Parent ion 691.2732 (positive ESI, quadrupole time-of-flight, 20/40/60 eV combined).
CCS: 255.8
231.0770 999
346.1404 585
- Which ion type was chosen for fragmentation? [2M+H]+
- What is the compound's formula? C17H19N3O5
- Can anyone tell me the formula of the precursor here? C34H39N6O10+
- Annotate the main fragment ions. 346.1404 C17H20N3O5+; 231.0770 C12H11N2O3+
- Compute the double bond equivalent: 10
- Propose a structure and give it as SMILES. C1CCN(C(=O)c2ccc(OCc3noc(CC)n3)cc2)C1C(=O)O
